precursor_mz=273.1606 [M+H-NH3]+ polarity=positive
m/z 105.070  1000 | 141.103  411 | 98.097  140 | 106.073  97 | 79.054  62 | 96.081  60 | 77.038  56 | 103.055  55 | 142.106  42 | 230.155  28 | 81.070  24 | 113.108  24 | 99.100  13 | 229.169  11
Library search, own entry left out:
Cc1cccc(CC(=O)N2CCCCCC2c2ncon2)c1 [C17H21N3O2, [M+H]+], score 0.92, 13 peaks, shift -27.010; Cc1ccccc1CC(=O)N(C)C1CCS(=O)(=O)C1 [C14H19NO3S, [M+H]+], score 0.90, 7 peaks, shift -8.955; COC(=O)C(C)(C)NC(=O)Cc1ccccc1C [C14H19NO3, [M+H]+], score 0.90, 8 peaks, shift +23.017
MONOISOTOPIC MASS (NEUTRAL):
289.1790
Determine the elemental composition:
C16H23N3O2
Ion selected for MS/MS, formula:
C16H21N2O2+
Fragment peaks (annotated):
141.103 C7H13N2O+, 105.070 C8H9+, 103.055 C8H7+, 98.097 C6H12N+, 96.081 C6H10N+, 79.054 C6H7+, 77.038 C6H5+
Detected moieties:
amide, urea, benzene ring, piperidine
Please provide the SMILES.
O=C(N)NCC1CCCCN1C(=O)Cc1cccc(C)c1
Chemical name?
({1-[2-(3-methylphenyl)acetyl]piperidin-2-yl}methyl)urea
Which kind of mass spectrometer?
Bruker timsTOF Pro 2
CE:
40 eV
CCS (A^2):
161.5
